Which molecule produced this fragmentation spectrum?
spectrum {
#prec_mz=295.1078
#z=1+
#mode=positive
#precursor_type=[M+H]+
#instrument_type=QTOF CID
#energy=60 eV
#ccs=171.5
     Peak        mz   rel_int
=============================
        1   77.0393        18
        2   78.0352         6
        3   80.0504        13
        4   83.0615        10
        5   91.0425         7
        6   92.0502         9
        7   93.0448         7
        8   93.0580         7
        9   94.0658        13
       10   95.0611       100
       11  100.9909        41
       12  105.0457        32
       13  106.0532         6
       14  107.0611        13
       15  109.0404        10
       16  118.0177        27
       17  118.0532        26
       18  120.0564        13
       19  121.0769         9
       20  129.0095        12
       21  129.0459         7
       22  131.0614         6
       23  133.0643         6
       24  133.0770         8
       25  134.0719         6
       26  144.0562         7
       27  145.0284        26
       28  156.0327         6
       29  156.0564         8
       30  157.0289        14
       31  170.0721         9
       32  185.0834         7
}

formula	C12H15ClN6O
smiles	Cn1cc(C2OCCC2Nc2ncnc(N)c2Cl)cn1
